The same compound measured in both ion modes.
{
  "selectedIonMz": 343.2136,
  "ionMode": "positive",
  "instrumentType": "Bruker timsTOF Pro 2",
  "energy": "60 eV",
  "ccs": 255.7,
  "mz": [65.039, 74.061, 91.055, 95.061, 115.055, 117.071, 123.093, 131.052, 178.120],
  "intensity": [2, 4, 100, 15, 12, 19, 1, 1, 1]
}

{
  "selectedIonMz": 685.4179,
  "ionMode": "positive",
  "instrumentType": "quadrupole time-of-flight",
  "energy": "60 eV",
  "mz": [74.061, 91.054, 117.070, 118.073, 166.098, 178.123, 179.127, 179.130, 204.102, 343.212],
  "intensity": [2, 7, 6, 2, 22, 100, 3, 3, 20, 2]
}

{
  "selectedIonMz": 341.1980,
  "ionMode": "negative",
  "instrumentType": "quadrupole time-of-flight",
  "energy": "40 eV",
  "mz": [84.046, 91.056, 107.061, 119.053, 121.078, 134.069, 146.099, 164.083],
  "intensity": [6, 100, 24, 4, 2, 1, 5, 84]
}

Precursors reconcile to 342.2063 from 343.2136 as [M+H]+, 342.2053 from 685.4179 as [2M+H]+, 342.2053 from 341.1980 as [M-H]-.
FORMULA	C19H26N4O2
FRAGMENTS	from the [M-H]- precursor, 146.099 C10H12N-; 119.053 C8H7O-; 107.061 C6H7N2-; 91.056 C7H7-; 84.046 C4H6NO-
SMILES	Cc1[nH]ncc1CCCNC(=O)N1CCOC(Cc2ccccc2)C1
